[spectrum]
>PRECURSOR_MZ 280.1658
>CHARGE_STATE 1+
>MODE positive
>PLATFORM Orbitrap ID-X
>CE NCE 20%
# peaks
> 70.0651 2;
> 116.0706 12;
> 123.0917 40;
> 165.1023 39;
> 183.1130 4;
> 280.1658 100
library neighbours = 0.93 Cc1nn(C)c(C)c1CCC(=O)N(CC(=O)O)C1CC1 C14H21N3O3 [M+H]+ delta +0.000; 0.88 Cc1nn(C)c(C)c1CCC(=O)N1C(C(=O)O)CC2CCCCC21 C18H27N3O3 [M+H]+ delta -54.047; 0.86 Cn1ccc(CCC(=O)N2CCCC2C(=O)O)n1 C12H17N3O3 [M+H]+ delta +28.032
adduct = [M+H]+
candidate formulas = C14H21N3O3 (+0.8 ppm), C11H22FN3O4 (-3.3 ppm), C9H22ClN7O (+3.9 ppm), C8H22N7O2P (+4.5 ppm); 5 CHNOPSFCl formulas within 5 ppm
formula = C14H21N3O3
fragments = 165.1023 C9H13N2O+, 123.0917 C7H11N2+, 116.0706 C5H10NO2+
rdbe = 6
groups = carboxylic acid; amide; pyrrolidine; pyrazole
smiles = Cc1nn(C)c(C)c1CCC(=O)N1CCCC1C(=O)O
